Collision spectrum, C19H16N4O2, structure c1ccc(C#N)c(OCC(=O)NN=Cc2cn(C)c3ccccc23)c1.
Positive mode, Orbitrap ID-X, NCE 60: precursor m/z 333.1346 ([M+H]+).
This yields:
84.0315	3	C3H4N2O+
91.0539	3	C7H7+
103.0539	5
117.0571	3	C8H7N+
120.0440	4	C7H6NO+
129.0569	3	C9H7N+
130.0648	23	C9H8N+
131.0726	6	C9H9N+
132.0804	8	C9H10N+
142.0523	100	C9H6N2+
144.0804	8
155.0601	6	C10H7N2+
156.0679	24	C10H8N2+
157.0757	78	C10H9N2+
158.0836	15	C10H10N2+
171.0916	3
173.0946	5	C10H11N3+
184.0755	39
